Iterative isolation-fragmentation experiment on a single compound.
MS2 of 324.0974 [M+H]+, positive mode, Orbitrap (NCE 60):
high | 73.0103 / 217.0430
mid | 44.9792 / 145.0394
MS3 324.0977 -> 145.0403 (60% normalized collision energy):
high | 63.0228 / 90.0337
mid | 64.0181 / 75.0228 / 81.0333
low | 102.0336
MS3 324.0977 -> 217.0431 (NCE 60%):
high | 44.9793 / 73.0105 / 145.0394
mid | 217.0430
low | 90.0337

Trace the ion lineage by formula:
C15H16F2N3OS+ -(C7H11F2NS)-> C8H5N2O+
C15H16F2N3OS+ -(C4H7F2N)-> C11H9N2OS+
formula: C15H15F2N3OS
smiles: Cc1csc(-c2ccc(NC(=O)N3CCC(F)(F)C3)cc2)n1
